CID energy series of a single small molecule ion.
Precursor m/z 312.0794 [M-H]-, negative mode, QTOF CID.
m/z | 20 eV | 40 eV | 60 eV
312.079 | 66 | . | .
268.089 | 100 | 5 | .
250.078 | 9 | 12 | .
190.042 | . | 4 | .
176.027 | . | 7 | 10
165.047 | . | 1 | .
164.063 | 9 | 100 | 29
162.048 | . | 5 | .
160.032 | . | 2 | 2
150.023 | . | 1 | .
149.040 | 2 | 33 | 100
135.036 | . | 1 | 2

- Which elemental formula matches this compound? C16H12FN3O3
- Can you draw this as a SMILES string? Cn1c(NC(=O)c2cccc(C(=O)O)c2)nc2cc(F)ccc21
